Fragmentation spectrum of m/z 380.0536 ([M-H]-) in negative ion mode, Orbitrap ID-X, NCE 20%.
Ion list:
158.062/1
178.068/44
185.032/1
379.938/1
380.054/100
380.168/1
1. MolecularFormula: C15H18ClF2NO4S
2. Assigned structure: O=C(NS(=O)(=O)CCc1cccc(Cl)c1)C(F)(F)C1CCOCC1
